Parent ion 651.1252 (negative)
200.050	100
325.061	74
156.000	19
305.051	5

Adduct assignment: [2M-H]-
Neutral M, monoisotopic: 326.0660
Molecular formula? C10H13F3N4O3S
Instrument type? Bruker timsTOF Pro 2
Collision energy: 20/40/60 eV combined
CCS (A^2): 233.2
